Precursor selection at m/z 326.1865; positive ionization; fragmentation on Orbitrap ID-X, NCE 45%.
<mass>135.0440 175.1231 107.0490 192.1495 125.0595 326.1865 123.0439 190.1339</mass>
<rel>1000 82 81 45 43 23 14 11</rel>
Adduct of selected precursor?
[M+H]+
Neutral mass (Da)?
325.1790
Formulas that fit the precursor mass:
C19H23N3O2 (+0.6 ppm), C12H23N9S (-1.5 ppm), C9H21F2N9O2 (+1.8 ppm), C13H29Cl2N5 (-2.4 ppm); 13 CHNOPSFCl formulas within 5 ppm
Molecular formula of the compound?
C19H23N3O2
Formula, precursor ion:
C19H24N3O2+
Annotate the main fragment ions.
192.1495 C11H18N3+, 175.1231 C11H15N2+, 135.0440 C8H7O2+, 107.0490 C7H7O+
Structure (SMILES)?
c12c(ncn1C)C1CCCN(C(=O)c3cc(O)ccc3C)C1CC2
